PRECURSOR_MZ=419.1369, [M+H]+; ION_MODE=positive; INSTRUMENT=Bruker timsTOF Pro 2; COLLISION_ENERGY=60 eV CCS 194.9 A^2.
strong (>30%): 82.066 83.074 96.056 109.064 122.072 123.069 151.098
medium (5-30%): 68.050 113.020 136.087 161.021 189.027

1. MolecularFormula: C17H21F3N4O3S
2. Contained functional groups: sulfonamide; benzene ring; piperidine; aryl fluoride
3. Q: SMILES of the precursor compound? CC(C)n1cnnc1C1CCCN(S(=O)(=O)c2ccc(OC(F)F)c(F)c2)C1
